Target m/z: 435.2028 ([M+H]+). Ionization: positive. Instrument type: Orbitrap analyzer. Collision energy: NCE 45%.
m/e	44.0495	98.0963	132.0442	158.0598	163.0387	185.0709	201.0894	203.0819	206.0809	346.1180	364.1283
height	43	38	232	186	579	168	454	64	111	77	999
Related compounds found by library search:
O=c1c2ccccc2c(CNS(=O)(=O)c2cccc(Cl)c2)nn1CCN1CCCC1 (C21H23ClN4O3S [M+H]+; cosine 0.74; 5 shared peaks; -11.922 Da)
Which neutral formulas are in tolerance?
C23H34Cl2F2O (+0.1 ppm), C24H26N4O4 (+0.3 ppm), C18H36F2O5S2 (-3.9 ppm), C20H34O8S (-4.4 ppm), C15H33Cl2FN6O3 (-4.6 ppm); 79 CHNOPSFCl formulas within 5 ppm
Elemental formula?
C24H26N4O4
Top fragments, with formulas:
364.1283 C20H18N3O4+, 346.1180 C20H16N3O3+, 201.0894 C11H11N3O+, 185.0709 C11H9N2O+, 163.0387 C9H7O3+, 158.0598 C10H8NO+, 132.0442 C8H6NO+, 44.0495 C2H6N+
Which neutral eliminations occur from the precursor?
C4H9N (pyrrolidine) to 364.1283
What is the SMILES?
c1cc(C(=O)OC)ccc1C(=O)NCc1nn(CCN2CCCC2)c(=O)c2ccccc12
